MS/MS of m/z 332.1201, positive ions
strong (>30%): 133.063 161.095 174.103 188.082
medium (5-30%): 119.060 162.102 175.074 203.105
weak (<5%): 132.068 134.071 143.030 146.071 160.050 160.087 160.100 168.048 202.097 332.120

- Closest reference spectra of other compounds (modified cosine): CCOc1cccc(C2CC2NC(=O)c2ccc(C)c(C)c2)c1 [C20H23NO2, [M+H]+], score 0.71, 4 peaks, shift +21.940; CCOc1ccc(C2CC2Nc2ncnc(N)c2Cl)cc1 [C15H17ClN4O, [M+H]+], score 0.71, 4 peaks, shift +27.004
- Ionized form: [M+H]+
- neutral_monoisotopic_mass: 331.1132
- Based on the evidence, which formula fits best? C17H15F2N3O2
- SMILES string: CCn1c(NC(=O)COc2ccc(F)cc2F)nc2ccccc21
- Instrument: Orbitrap ID-X
- Which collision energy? NCE 45%
